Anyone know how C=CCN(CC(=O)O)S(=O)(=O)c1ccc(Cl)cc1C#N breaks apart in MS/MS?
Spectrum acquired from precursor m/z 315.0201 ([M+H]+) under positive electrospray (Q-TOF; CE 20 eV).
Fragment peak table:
115.064 7 C5H9NO2+
199.955 6 C7H3ClNO2S+
228.984 56 C8H6ClN2O2S+
256.976 5
256.980 4 C9H6ClN2O3S+
269.013 62 C11H10ClN2O2S+
297.010 17 C12H10ClN2O3S+
315.020 100 C12H12ClN2O4S+
Ion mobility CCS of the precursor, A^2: 163.8
